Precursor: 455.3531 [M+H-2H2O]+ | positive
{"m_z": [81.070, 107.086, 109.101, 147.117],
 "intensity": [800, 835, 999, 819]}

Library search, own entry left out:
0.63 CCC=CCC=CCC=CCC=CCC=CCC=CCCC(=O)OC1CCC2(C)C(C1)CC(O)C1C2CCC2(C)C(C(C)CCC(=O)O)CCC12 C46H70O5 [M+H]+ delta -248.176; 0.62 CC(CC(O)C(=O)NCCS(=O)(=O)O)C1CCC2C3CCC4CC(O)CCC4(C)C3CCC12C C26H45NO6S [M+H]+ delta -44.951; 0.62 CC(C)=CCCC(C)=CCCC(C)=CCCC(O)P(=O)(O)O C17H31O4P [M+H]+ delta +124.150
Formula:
C30H50O5
Which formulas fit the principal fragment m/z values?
147.117 C11H15+; 109.101 C8H13+; 107.086 C8H11+; 81.070 C6H9+
Structural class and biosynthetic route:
Terpenoids > Triterpenoids
SMILES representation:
OC(C)(C)C1CCC(C)(C2C(O)CC3(C)C4CC(O)C5C(C)(C)C(O)CCC56CC46CCC23C)O1
Putative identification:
Cycloastragenol
Most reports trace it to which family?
Fabaceae
Instrument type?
Orbitrap ID-X
Collision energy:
NCE 60
